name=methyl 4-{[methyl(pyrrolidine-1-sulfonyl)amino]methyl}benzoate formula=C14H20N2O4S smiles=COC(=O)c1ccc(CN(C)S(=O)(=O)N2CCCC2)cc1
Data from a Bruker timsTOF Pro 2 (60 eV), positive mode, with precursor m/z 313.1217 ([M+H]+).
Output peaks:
77.039,11.5 [C6H5+] / 78.047,7.6 [C6H6+] / 89.039,5.1 [C7H5+] / 90.047,14.9 [C7H6+] / 91.054,16.2 [C7H7+] / 106.041,3.9 [C7H6O+] / 118.042,9.4 [C8H6O+] / 121.065,100.0 [C8H9O+] / 149.061,7.1 [C9H9O2+]
